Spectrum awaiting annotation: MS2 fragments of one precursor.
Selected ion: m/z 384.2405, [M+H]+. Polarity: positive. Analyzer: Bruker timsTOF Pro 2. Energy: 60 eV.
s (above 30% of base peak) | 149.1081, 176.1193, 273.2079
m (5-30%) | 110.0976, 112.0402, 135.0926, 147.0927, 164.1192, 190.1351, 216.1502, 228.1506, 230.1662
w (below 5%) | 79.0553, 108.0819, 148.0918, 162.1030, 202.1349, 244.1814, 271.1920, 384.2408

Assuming [M+H]+, what neutral mass results? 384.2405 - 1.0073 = 383.2332 Da.
35 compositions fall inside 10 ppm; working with C21H29N5O2 (+2.9 ppm; RDBE 10).
Formulas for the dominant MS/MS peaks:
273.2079 C16H25N4+, loss of C5H5NO2
230.1662 C14H20N3+, loss of C7H10N2O2
176.1193 C10H14N3+, loss of C11H16N2O2
164.1192 C9H14N3+, loss of C12H16N2O2
149.1081 C9H13N2+, loss of C12H17N3O2
Rough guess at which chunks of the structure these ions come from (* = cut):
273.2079 *N1CC2CN(c3nc(C)nc4c3CCCC4)CC2(C)C1
230.1662 *C1CN(c2nc(C)nc3c2CCCC3)CC1(*)C
164.1192 *N(*)c1nc(C)nc2c1CCCC2
149.1081 *c1nc(C)nc2c1CCCC2
Best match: Cc1nc2c(c(N3CC4CN(C(=O)C5CCNC5=O)CC4(C)C3)n1)CCCC2 [C21H29N5O2]
